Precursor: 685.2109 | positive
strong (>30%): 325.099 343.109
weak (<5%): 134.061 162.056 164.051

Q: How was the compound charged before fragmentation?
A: [2M+H]+
Q: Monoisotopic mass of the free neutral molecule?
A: 342.1016
Q: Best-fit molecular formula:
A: C18H15FN2O4
Q: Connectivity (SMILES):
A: Fc1ccc2c(c1)NC(=O)CC2C(=O)NCc1cccc(C(=O)O)c1
Q: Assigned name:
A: 3-{[(7-fluoro-2-oxo-1,2,3,4-tetrahydroquinolin-4-yl)formamido]methyl}benzoic acid
Q: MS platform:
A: Bruker timsTOF Pro 2
Q: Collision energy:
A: 20/40/60 eV combined
Q: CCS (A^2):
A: 235.4
